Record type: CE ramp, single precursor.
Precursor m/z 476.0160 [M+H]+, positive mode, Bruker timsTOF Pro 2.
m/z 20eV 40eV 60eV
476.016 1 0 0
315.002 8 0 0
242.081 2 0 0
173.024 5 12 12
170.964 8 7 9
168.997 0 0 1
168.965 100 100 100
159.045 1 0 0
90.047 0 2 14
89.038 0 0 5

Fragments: 173.024 C10H5O3+; 168.965 C7H6Br+; 90.047 C7H6+
Formula: C21H18BrNO5S
Smiles: O=C(c1cc2ccccc2oc1=O)N(Cc1cccc(Br)c1)C1CCS(=O)(=O)C1
